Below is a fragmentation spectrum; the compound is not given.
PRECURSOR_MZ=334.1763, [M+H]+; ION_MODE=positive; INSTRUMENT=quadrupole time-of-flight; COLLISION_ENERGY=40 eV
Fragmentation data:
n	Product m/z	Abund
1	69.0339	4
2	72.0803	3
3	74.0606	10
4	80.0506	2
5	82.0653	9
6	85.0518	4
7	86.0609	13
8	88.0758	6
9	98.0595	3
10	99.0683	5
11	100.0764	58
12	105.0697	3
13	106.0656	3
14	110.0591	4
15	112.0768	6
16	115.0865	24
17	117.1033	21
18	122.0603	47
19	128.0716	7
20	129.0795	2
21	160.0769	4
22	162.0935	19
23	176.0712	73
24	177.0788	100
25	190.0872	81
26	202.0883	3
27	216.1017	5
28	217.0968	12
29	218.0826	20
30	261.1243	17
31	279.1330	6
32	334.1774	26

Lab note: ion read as [M+H]+, so M = 334.1763 - 1.0073 = 333.1690 Da.
Mass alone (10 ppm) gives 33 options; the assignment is C17H23N3O4, error +0.5 ppm, RDBE 8.
Fragment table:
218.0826 C12H12NO3+, loss of C5H12N2O
190.0872 C11H12NO2+, loss of C6H12N2O2
177.0788 C10H11NO2+, loss of C7H13N2O2
176.0712 C10H10NO2+, loss of C7H14N2O2
162.0935 C10H12NO+, loss of C7H12N2O3
122.0603 C7H8NO+, loss of C10H16N2O3
117.1033 C5H13N2O+, loss of C12H11NO3
115.0865 C5H11N2O+, loss of C12H13NO3
100.0764 C5H10NO+, loss of C12H14N2O3; methylene-morpholinium
Annotation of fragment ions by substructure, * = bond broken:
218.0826 *C(=O)COc1ccc(N2CCCC2=O)cc1
190.0872 *COc1ccc(N2CCCC2=O)cc1
177.0788 *Oc1ccc(N2CCCC2=O)cc1
176.0712 *Oc1ccc(N2CCCC2=O)cc1
What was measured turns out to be NCC1CN(C(=O)COc2ccc(N3CCCC3=O)cc2)CCO1, i.e. C17H23N3O4.
